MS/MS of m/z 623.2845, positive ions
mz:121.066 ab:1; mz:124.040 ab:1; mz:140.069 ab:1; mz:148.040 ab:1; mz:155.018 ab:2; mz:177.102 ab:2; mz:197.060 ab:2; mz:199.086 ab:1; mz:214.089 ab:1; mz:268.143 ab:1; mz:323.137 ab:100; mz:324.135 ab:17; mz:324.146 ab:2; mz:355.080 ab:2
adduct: [2M+Na]+
formula: C17H20N2O3
fragments: 323.137 C17H20N2NaO3+
smiles: CCc1nc(C(=O)NCC2CCOC2c2ccccc2)co1
instrument: Bruker timsTOF Pro 2
collision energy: 60 eV
ccs: 248.6
